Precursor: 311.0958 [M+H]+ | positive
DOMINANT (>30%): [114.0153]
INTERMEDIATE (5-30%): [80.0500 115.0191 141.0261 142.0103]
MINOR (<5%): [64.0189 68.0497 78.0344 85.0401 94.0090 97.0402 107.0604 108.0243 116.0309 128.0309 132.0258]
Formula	C13H12F2N4O3
Fragments	142.0103 C6H2F2NO+, 141.0261 C6H3F2N2+, 114.0153 C5H2F2N+
Smiles	O=C(NC1COCC1Oc1cn[nH]c1)c1ncc(F)cc1F
Name	3,5-difluoro-N-[(3S,4S)-4-(1H-pyrazol-4-yloxy)oxolan-3-yl]pyridine-2-carboxamide
Instrument	Bruker timsTOF Pro 2
Collision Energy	60 eV
Ccs	165.1
